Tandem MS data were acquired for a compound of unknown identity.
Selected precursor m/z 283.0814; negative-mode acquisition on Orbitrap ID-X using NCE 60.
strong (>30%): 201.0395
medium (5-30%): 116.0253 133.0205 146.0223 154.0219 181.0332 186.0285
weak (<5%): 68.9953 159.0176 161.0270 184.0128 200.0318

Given [M-H]-, one obtains M = 283.0814 + 1.0073 = 284.0887 Da.
17 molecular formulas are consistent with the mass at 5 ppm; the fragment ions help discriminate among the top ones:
C12H11F3N4O +0.6 ppm, 98%
C10H16N6S2 +3.1 ppm, 92%
C15H10F2N4 +4.7 ppm, 89%
Evidence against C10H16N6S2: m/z 68.9953 is matched only by CF3- from C12H11F3N4O.
Top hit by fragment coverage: C12H11F3N4O [+0.6 ppm, RDBE 8]
Sub-formulas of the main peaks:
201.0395 C7H4F3N4-, loss of C5H6O
186.0285 C7H3F3N3-, loss of C5H7NO
184.0128 C7HF3N3-, loss of C5H9NO
181.0332 C7H3F2N4-, loss of C5H7FO
116.0253 C6H2N3-, loss of C6H8F3NO
68.9953 CF3-, loss of C11H10N4O
These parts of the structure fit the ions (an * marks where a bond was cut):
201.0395 *Nc1n[nH]c2nc(C(F)(F)F)ccc12
186.0285 *c1n[nH]c2nc(C(F)(F)F)ccc12
184.0128 *c1n[nH]c2nc(C(F)(F)F)ccc12
116.0253 *c1ccc2c(*)n[nH]c2n1
Formula C12H11F3N4O - structure CC1CC1C(=O)Nc1n[nH]c2nc(C(F)(F)F)ccc12.
